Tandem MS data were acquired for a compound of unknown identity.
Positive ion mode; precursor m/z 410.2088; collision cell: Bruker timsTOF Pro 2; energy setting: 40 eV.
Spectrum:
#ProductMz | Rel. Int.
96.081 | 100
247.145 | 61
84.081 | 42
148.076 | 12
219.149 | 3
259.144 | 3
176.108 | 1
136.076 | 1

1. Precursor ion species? [M+H]+
2. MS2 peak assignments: 247.145 C14H19N2O2+; 148.076 C9H10NO+; 96.081 C6H10N+; 84.081 C5H10N+
3. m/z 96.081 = C6H10N+
4. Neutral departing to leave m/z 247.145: C9H9NO2
5. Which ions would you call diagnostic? 84.081 = tetrahydropyridinium (piperidine type)
6. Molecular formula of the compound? C23H27N3O4
7. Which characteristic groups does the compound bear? amide; methoxy; tertiary amine; benzene ring; piperidine
8. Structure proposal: COc1ccccc1NC(=O)CN1CCCCC1C(=O)Nc1ccc2c(c1)CCO2
